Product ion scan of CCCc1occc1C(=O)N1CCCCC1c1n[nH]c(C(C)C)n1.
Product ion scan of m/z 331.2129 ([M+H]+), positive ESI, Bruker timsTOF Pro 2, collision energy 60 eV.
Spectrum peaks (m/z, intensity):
77.0394  16.2 (C6H5+), 79.0548  51.9 (C6H7+), 80.0264  16.7, 81.0344  31.2 (C5H5O+), 81.0704  42.1 (C6H9+), 91.0548  63.7 (C7H7+), 94.0419  5.1 (C4H4N3+), 95.0496  10.7 (C6H7O+), 107.0496  9.3 (C7H7O+), 108.0213  39.0, 108.0572  2.4 (C5H6N3+), 109.0289  83.1 (C6H5O2+), 109.0654  26.3 (C7H9O+), 112.0880  3.1 (C5H10N3+), 119.0498  14.7 (C8H7O+), 136.0877  2.2 (C7H10N3+), 137.0603  100.0 (C8H9O2+), 138.1029  2.8 (C7H12N3+), 162.1034  2.3 (C9H12N3+), 165.1140  3.4 (C8H13N4+)
